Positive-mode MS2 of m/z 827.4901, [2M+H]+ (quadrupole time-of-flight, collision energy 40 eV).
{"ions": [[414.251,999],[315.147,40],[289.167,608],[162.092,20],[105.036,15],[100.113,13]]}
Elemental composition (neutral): C22H31N5O3. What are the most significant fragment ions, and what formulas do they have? 414.251 C22H32N5O3+; 289.167 C15H21N4O2+. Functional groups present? amide, urea, benzene ring. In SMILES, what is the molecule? CC(C)(NC(=O)c1ccccc1)c1noc(CCCNC(=O)NC2CCCCC2)n1.
